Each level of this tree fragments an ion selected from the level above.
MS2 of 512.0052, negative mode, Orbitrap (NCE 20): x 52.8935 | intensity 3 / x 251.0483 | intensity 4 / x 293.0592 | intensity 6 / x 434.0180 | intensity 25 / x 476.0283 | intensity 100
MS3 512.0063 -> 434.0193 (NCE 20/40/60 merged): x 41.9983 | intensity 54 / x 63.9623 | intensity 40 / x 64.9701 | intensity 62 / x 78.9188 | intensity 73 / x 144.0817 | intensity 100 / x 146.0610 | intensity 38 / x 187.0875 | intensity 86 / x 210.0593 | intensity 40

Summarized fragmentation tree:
C20H20BrClN3O4S- -(C2H3ClO)-> C18H17BrN3O3S-
What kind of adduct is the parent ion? [M+Cl]-. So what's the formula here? C20H20BrN3O4S. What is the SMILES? c1(-c2ccc(C)c(S(=O)(=O)NCc3ccc(Br)cc3)c2)c(C)noc1NC(C)=O. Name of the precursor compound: N-[4-(3-{[(4-BROMOPHENYL)METHYL]SULFAMOYL}-4-METHYLPHENYL)-3-METHYL-1,2-OXAZOL-5-YL]ACETAMIDE.
